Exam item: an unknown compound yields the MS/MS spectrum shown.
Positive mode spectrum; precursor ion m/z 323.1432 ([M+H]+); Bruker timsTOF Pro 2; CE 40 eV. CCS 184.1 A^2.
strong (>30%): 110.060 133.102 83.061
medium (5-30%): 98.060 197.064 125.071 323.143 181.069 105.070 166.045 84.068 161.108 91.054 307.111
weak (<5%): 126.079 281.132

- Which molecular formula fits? C16H22N2O3S
- Candidate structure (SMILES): Cc1nc(C)c(CNS(=O)(=O)c2ccc(C(C)(C)C)cc2)o1
